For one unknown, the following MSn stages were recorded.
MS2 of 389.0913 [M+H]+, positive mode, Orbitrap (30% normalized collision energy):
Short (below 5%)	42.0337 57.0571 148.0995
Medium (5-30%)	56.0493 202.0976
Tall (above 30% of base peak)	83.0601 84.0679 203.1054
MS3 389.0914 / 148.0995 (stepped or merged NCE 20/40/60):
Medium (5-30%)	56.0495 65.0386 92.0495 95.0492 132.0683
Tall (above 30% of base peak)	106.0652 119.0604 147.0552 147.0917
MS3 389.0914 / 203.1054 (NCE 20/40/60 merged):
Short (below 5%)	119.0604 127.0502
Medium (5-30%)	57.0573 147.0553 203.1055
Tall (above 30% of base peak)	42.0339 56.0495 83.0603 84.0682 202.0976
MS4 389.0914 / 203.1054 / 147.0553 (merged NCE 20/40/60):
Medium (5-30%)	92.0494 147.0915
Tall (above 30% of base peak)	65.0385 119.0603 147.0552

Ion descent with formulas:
C17H17N4O5S+, minus C6H4NO4S gives C11H13N3O+
Q: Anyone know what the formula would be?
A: C17H16N4O5S
Q: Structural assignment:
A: n1(-c2ccccc2)c(=O)c(NS(=O)(=O)c2ccccc2[N+](=O)[O-])c(C)n1C
